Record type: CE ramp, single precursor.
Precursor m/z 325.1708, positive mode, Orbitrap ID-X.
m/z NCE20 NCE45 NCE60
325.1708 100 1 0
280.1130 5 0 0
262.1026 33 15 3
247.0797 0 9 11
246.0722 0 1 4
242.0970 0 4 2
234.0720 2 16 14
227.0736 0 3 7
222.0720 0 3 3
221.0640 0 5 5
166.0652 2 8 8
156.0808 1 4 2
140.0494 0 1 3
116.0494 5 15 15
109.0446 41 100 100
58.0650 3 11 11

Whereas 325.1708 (C20H22FN2O+) is the most intense fragment under gentle conditions, 109.0446 (C7H6F+) prevails under harsh ones.
Adduct	[M+H]+
Fragments	262.1026 C18H13FN+, 247.0797 C17H10FN+, 234.0720 C16H9FN+, 116.0494 C8H6N+, 109.0446 C7H6F+, 58.0650 C3H8N+
Formula	C20H21FN2O
Smiles	CN(C)CCCC1(c2ccc(F)cc2)OCc2cc(C#N)ccc21
Name	Escitalopram
